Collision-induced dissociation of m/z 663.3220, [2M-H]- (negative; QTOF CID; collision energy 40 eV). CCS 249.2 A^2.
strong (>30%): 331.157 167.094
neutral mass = 332.1649
formula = C17H21FN4O2
fragments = 331.157 C17H20FN4O2-, 167.094 C7H11N4O-
smiles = CC(CC(=O)N1CCCC(c2nc(=O)[nH][nH]2)C1)c1ccc(F)cc1
